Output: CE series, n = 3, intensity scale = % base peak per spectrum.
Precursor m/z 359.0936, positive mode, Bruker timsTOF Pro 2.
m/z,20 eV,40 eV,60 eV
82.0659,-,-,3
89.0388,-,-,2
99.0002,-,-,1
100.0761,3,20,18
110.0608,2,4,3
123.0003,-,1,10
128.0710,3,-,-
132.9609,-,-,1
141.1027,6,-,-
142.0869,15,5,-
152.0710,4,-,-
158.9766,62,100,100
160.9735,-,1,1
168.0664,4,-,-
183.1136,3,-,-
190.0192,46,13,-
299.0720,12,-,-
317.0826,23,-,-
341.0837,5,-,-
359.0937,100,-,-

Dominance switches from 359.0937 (C16H21Cl2N2O3+) to 158.9766 (C7H5Cl2+) across the collision energy range.
The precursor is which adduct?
[M+H]+
Which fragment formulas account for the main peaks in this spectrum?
317.0826 C14H19Cl2N2O2+, 299.0720 C14H17Cl2N2O+, 190.0192 C8H10Cl2N+, 158.9766 C7H5Cl2+, 142.0869 C7H12NO2+, 123.0003 C7H4Cl+, 100.0761 C5H10NO+
Molecular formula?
C16H20Cl2N2O3
Which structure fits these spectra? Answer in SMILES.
CC(=O)N1CCCC(O)(C(=O)N(C)Cc2c(Cl)cccc2Cl)C1
